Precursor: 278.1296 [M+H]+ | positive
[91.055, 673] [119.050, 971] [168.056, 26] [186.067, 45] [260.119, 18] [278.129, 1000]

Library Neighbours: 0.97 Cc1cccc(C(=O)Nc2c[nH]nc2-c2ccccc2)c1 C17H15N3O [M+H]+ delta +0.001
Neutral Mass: 277.1215
Formula: C17H15N3O
Fragments: 186.067 C10H8N3O+, 119.050 C8H7O+, 91.055 C7H7+
Smiles: Cc1ccc(C(=O)Nc2c[nH]nc2-c2ccccc2)cc1
Instrument: Bruker timsTOF Pro 2
Collision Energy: 20/40/60 eV combined
Ccs: 173.6
